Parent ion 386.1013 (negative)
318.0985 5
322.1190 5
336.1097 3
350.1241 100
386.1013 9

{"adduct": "[M+Cl]-", "formula": "C18H17N5O3", "neutral_losses": "ClH (hydrogen chloride) to 350.1241", "smiles": "c1ccccc1CC(NC(=O)c1cccc(-n2cnnn2)c1)C(=O)OC", "instrument": "Orbitrap ID-X", "collision_energy": "NCE 15%"}
